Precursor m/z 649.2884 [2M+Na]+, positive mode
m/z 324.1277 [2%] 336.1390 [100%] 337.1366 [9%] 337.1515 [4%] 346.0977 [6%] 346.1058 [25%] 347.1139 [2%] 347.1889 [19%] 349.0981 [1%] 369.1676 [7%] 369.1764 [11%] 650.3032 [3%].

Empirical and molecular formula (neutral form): C16H21F2NO3
MS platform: Bruker timsTOF Pro 2
Collision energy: 20 eV
CCS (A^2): 247.1
